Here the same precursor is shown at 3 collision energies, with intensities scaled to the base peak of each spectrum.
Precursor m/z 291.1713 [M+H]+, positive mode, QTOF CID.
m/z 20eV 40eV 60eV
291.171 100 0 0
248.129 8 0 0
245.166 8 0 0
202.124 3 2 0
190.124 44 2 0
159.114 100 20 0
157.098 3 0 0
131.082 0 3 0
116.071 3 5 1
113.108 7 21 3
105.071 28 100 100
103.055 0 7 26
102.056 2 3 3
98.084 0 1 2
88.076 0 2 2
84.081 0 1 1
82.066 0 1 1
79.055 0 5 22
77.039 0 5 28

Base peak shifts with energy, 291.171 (C16H23N2O3+) first, then 105.071 (C8H9+) at the top of the ramp.
Write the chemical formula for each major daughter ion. 190.124 C12H16NO+, 159.114 C7H15N2O2+, 113.108 C6H13N2+, 105.071 C8H9+, 103.055 C8H7+, 79.055 C6H7+, 77.039 C6H5+. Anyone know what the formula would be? C16H22N2O3. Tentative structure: CC(C(=O)N1CCCN(CC(=O)O)CC1)c1ccccc1.
